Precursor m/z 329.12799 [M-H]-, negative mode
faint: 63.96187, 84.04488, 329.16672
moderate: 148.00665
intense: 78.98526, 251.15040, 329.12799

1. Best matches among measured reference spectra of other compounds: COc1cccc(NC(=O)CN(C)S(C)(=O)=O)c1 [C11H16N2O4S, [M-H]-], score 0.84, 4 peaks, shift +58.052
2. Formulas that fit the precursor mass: C13H25ClF2N2OS (+2.6 ppm), C13H22N4O4S (-2.8 ppm), C12H25F2N2O2PS (+3.1 ppm), C10H24Cl2N6O2 (+4.5 ppm); 29 CHNOPSFCl formulas within 5 ppm
3. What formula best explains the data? C13H22N4O4S
4. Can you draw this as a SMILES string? N(C(=O)CN(C)S(C)(=O)=O)c1cnn(CC2CCOCC2)c1
5. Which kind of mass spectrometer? Orbitrap ID-X
6. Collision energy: 20% (normalized)
